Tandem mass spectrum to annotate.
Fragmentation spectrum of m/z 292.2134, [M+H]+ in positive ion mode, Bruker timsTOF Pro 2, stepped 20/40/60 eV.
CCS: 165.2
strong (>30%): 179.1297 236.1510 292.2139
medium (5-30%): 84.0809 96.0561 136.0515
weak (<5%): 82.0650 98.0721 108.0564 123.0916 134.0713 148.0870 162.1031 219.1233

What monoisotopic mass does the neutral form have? 291.2059
Give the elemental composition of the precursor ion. C15H26N5O+
Formula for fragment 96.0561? C4H6N3+
Which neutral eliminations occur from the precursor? C4H8 (butene) to 236.1510
Which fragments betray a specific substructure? 84.0809 = tetrahydropyridinium (piperidine type)
Candidate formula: C15H25N5O
What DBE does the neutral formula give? 6
Notes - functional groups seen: amide; secondary amine; aniline nitrogen; piperidine
What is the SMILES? CC(C)(C)NCC(=O)N1CCC(Nc2cccnn2)CC1
What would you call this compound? 2-(tert-butylamino)-1-{4-[(pyridazin-3-yl)amino]piperidin-1-yl}ethan-1-one
